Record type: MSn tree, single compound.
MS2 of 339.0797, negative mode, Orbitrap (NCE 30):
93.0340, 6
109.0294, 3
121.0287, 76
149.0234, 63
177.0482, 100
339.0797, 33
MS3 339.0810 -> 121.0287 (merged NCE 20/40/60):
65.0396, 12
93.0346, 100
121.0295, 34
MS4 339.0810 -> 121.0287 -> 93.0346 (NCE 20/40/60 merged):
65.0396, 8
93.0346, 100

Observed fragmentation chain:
C18H15N2O3S- -(C11H10N2OS)-> C7H5O2- -(CO)-> C6H5O-
1. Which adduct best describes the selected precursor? [M-H]-
2. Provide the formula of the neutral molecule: C18H16N2O3S
3. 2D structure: CCc1cccc2sc(NC(=O)C3COc4ccccc4O3)nc12
